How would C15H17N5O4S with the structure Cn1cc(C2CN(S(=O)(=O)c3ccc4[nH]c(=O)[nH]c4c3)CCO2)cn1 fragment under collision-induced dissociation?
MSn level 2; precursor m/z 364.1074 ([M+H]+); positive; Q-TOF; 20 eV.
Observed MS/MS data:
83.0612 [6] = C4H7N2+ / 109.0771 [3] = C6H9N2+ / 125.0713 [4] = C6H9N2O+ / 133.0402 [4] = C7H5N2O+ / 136.0876 [6] = C7H10N3+ / 149.0353 [2] / 150.1034 [10] = C8H12N3+ / 166.0982 [7] = C8H12N3O+ / 167.1055 [100] / 197.0020 [12] = C7H5N2O3S+ / 240.0439 [11] = C9H10N3O3S+ / 282.0552 [6] = C11H12N3O4S+ / 364.1084 [58] = C15H18N5O4S+
CCS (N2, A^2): 189.8
